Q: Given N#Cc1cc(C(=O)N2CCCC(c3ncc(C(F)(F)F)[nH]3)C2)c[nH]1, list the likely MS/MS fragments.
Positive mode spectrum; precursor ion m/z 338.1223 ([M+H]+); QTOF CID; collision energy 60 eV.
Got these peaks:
abundant (over 30%): 119.024,149.033,171.073,191.080
less abundant (5 to 30%): 91.030,163.048
low abundance (up to 5%): 130.034,143.042
